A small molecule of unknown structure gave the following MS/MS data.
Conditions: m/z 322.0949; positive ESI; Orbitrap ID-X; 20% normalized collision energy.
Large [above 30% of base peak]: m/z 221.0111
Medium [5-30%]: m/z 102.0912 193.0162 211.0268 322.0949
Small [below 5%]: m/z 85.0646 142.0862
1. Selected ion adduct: [M+H]+
2. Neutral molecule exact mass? 321.0880
3. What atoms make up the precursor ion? C15H17ClN3O3+
4. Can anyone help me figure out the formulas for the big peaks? 221.0111 C10H6ClN2O2+, 193.0162 C9H6ClN2O+, 102.0912 C5H12NO+
5. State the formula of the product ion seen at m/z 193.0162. C9H6ClN2O+
6. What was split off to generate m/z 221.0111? C5H11NO
7. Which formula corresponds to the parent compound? C15H16ClN3O3
8. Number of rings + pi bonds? 9
9. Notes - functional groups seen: amide, benzene ring, pyrimidine, aryl chloride
10. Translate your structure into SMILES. O=C(Cn1cnc2cc(Cl)ccc2c1=O)NCC1CCCO1
